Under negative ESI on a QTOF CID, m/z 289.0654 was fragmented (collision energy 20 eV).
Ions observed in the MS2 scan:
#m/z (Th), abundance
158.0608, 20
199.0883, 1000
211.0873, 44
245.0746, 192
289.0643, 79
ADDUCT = [M-H]-
NEUTRAL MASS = 290.0725
PRECURSOR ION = C14H13N2O3S-
FRAGMENTS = 245.0746 C13H13N2OS-, 211.0873 C13H11N2O-, 199.0883 C12H11N2O-
NEUTRAL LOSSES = CO2 (carbon dioxide) to 245.0746
FORMULA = C14H14N2O3S
RDBE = 9
GROUPS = carboxylic acid; amide; thioether; benzene ring; indole
SMILES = c1cc2c(C(=O)NC3(C(=O)O)CCSC3)cccc2[nH]1
